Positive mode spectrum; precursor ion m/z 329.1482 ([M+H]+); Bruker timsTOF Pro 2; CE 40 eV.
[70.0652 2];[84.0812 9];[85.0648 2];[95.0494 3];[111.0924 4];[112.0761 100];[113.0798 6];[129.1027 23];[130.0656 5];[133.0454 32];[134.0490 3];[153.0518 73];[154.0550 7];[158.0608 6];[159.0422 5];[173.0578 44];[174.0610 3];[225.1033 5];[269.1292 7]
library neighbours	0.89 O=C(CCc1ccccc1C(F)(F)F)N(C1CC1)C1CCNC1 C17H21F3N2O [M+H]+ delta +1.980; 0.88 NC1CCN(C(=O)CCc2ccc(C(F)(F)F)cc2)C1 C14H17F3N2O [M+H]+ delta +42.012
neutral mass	328.1399
candidate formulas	C12H21N6O3P (-1.1 ppm), C16H19F3N2O2 (+3.2 ppm), C12H26FN2O3PS (+7.1 ppm); 49 CHNOPSFCl formulas within 10 ppm
formula	C16H19F3N2O2
fragments	269.1292 C16H17N2O2+; 173.0578 C9H8F3+; 129.1027 C6H13N2O+; 112.0761 C6H10NO+; 84.0812 C5H10N+
groups	amide, lactam, benzene ring, trifluoromethyl
smiles	CC1NC(=O)CCC1NC(=O)CCc1ccccc1C(F)(F)F
